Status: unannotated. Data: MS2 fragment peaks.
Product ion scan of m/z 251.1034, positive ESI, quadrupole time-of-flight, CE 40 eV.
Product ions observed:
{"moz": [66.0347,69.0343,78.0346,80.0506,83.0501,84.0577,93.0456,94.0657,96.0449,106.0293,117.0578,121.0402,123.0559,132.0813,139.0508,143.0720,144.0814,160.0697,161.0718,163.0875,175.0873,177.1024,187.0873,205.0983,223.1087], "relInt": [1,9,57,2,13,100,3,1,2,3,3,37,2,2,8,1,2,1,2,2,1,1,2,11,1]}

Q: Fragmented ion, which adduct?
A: [M+H]+
Q: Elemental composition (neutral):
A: C12H14N2O4
Q: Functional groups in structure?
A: carboxylic acid, amide, pyridine
Q: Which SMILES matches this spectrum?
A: CC1(NC(=O)c2ccnc(C(=O)O)c2)CCOC1
